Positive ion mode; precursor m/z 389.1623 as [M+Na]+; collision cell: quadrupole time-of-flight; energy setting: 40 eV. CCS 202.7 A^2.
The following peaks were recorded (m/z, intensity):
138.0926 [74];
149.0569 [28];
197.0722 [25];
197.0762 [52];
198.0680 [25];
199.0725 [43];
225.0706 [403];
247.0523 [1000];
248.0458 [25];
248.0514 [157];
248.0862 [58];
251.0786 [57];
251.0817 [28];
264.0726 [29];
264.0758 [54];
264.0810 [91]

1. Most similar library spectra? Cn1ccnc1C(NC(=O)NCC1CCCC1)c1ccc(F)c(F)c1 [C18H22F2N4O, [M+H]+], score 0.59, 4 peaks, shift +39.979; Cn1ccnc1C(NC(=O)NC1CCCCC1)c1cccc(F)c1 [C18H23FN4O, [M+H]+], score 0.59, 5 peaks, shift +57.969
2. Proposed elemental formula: C17H26N4O3S
3. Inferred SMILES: C(=O)(NC(=O)C(C)Sc1nc(O)cc(CCC)n1)NC1CCCCC1
